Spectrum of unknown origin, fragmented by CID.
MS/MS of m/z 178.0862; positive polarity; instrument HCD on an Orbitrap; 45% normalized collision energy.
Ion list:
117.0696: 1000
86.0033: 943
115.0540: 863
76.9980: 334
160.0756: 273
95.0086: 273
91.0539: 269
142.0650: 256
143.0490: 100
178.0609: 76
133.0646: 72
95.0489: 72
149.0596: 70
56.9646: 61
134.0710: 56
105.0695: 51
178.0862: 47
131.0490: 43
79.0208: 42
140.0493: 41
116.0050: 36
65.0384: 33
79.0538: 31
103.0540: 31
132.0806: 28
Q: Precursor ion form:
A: [M+H]+
Q: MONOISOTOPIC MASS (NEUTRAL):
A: 177.0790
Q: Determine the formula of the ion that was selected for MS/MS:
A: C10H12NO2+
Q: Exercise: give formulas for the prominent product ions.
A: 160.0756 C10H10NO+; 143.0490 C10H7O+; 142.0650 C10H8N+; 133.0646 C9H9O+; 117.0696 C9H9+; 115.0540 C9H7+; 95.0489 C6H7O+; 91.0539 C7H7+
Q: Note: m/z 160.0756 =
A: C10H10NO+
Q: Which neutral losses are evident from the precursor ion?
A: H2O (water) to 160.0756; H4O2 (two waters) to 142.0650
Q: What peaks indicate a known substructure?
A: 91.0539 = benzyl/tropylium
Q: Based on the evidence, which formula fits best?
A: C10H11NO2
Q: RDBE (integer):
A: 6
Q: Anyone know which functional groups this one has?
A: carboxylic acid, secondary amine, benzene ring
Q: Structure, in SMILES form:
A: O=C(O)c1cccc2c1CCNC2
